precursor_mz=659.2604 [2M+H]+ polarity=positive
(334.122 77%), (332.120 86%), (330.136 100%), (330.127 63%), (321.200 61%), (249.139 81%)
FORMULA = C18H19NO5
FRAGMENTS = 330.136 C18H20NO5+
INSTRUMENT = Bruker timsTOF Pro 2
COLLISION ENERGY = 20 eV
CCS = 236.7
